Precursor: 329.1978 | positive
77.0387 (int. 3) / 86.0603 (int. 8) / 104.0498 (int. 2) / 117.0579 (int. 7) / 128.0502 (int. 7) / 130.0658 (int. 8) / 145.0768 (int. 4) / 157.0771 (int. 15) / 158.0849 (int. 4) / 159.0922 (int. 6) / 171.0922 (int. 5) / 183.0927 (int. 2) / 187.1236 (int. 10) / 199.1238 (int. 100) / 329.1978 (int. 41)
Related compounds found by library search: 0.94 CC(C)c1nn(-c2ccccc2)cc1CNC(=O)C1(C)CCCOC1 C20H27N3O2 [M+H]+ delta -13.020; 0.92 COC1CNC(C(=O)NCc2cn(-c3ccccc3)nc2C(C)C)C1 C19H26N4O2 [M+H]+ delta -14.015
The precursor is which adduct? [M+H]+
Exact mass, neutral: 328.1899
Elemental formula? C18H24N4O2
Assigned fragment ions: 199.1238 C13H15N2+; 187.1236 C12H15N2+; 157.0771 C10H9N2+; 128.0502 C9H6N+; 86.0603 C4H8NO+
Hallmark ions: 77.0387 = phenyl
2D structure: c1cccc(-n2cc(CNC(=O)C3COCCN3)c(C(C)C)n2)c1
Known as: N-{[1-phenyl-3-(propan-2-yl)-1H-pyrazol-4-yl]methyl}morpholine-3-carboxamide
Instrument: Bruker timsTOF Pro 2
Which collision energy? stepped 20/40/60 eV
Collision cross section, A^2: 183.8
